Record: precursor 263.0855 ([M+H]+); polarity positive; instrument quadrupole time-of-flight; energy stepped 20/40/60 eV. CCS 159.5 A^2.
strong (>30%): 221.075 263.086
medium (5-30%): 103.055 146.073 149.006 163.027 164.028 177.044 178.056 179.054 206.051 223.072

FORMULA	C13H14N2O2S
SMILES	COc1ccc(-c2nc(NC(C)=O)sc2C)cc1
